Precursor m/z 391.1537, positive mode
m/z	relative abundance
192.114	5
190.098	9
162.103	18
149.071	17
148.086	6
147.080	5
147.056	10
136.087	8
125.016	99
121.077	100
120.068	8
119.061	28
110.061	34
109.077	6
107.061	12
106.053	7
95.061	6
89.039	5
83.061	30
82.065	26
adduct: [M+H]+
neutral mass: 390.1459
candidate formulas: C19H23ClN4O3 (+1.4 ppm), C14H28FO9P (+2.4 ppm), C10H27N6O6PS (+3.5 ppm), C13H21F2N8O2P (-7.4 ppm), C24H23ClN2O (-8.9 ppm); 133 CHNOPSFCl formulas within 10 ppm
formula: C19H23ClN4O3
smiles: COCCN1C(=O)CC(C(=O)NCc2ccccc2Cl)C1c1nccn1C
instrument: Bruker timsTOF Pro 2
collision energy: 60 eV
ccs: 190.7
